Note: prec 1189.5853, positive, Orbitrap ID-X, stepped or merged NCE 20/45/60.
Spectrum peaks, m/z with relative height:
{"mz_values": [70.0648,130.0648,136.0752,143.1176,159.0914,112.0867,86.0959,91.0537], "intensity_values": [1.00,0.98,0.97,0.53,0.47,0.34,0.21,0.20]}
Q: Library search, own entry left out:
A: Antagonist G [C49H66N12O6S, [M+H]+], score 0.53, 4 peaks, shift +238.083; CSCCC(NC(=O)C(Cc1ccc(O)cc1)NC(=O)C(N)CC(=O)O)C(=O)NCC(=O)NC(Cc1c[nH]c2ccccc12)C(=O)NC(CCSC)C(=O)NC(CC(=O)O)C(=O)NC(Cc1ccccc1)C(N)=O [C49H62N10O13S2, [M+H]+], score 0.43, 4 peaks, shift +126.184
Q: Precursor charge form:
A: [M+Na]+
Q: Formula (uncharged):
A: C56H78N16O12
Q: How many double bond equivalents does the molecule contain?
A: 26
Q: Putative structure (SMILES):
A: O=C1CCC(C(=O)NC(Cc2cnc[nH]2)C(=O)NC(Cc2c[nH]c3ccccc23)C(=O)NC(CO)C(=O)NC(Cc2ccc(O)cc2)C(=O)NC(C)C(=O)NC(CC(C)C)C(=O)NC(CCCN=C(N)N)C(=O)N2CCCC2C(=O)NCC)N1
Q: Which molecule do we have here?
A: Alarelin
